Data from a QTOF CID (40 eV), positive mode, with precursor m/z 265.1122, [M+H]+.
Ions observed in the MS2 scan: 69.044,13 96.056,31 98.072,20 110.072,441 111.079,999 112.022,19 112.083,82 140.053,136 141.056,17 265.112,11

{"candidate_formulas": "C6H15F3N4O4 (+1.5 ppm), C12H16N4OS (+1.7 ppm), C11H18ClFN2O2 (+3.2 ppm), C7H16F4N4S (+6.6 ppm); 19 CHNOPSFCl formulas within 10 ppm", "formula": "C12H16N4OS", "smiles": "Cc1nnc(Cn2c3c(sc2=O)CCCC3)n1C"}
